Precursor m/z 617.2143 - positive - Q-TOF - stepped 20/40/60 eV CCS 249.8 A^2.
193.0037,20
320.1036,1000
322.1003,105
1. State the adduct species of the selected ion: [2M+Na]+
2. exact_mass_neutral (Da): 297.1132
3. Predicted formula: C15H20ClNO3
4. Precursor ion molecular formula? C30H40Cl2N2NaO6+
5. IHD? 6
6. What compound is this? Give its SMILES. Cc1cccc(C(=O)NC(CC(C)(C)C)C(=O)O)c1Cl
7. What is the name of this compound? 2-[(2-chloro-3-methylphenyl)formamido]-4,4-dimethylpentanoic acid
